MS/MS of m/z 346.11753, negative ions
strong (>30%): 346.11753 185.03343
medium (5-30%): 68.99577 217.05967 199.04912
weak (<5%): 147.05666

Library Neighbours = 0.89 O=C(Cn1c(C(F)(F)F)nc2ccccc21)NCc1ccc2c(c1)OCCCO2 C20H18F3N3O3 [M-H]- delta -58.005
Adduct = [M-H]-
Neutral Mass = 347.1245
Formula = C18H16F3N3O
Smiles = Cc1cc(C)cc(NC(=O)Cn2c(C(F)(F)F)nc3ccccc32)c1
Instrument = Orbitrap ID-X
Collision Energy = NCE 20
